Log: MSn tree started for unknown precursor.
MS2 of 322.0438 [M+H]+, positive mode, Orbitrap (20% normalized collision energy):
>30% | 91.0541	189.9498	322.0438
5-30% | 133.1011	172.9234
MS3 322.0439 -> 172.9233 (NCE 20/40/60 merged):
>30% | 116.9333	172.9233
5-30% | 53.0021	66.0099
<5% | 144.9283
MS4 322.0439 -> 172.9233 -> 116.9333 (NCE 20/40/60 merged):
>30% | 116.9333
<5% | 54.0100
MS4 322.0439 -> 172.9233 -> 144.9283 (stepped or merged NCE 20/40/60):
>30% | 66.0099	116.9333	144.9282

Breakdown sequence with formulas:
C15H17BrNO2+ -(C10H15N)-> C5H2BrO2+ -(C2O2)-> C3H2Br+
C15H17BrNO2+ -(C10H15N)-> C5H2BrO2+ -(CO)-> C4H2BrO+
FORMULA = C15H16BrNO2
NAME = 5-bromo-N-(4-phenylbutan-2-yl)furan-2-carboxamide
SMILES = CC(CCc1ccccc1)NC(=O)c1ccc(Br)o1
